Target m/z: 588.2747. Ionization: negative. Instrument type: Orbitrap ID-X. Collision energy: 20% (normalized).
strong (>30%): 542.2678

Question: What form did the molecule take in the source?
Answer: [M+HCOO]-
Question: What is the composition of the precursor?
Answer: C28H36F2N7O5-
Question: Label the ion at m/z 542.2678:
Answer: C27H34F2N7O3-
Question: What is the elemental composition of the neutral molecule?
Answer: C27H35F2N7O3
Question: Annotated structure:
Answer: C1CN(C)CCC1NC(=O)c1ccc(Nc2ncc3c(n2)N(C2CCCC2)CC(F)(F)C(=O)N3C)c(OC)c1
